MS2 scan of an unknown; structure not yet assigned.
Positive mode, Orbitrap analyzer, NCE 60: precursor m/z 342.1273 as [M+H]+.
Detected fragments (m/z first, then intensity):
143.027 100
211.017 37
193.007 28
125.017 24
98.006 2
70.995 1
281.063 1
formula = C18H19N3O2S
smiles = CCCCc1ccc(NC(=O)c2cnc3scc(C)n3c2=O)cc1
